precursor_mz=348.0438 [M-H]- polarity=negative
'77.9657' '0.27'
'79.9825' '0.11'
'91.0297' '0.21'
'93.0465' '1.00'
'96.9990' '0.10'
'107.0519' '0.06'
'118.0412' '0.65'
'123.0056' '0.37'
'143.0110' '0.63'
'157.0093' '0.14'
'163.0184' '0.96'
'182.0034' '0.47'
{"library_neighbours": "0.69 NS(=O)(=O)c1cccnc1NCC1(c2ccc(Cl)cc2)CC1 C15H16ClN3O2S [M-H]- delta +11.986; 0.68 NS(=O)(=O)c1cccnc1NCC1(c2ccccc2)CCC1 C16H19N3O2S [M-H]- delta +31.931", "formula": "C13H11F4N3O2S", "name": "2-({[4-fluoro-2-(trifluoromethyl)phenyl]methyl}amino)pyridine-3-sulfonamide", "smiles": "NS(=O)(=O)c1cccnc1NCc1ccc(F)cc1C(F)(F)F", "instrument": "Bruker timsTOF Pro 2", "collision_energy": "60 eV", "ccs": "169.7"}
